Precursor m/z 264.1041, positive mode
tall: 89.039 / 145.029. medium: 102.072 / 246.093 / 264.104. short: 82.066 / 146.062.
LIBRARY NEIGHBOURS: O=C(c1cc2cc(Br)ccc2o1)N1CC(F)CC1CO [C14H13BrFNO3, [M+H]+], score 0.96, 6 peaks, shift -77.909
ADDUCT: [M+H]+
FORMULA: C14H14FNO3
SMILES: O=C(c1cc2ccccc2o1)N1CC(F)CC1CO
INSTRUMENT: Bruker timsTOF Pro 2
COLLISION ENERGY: stepped 20/40/60 eV
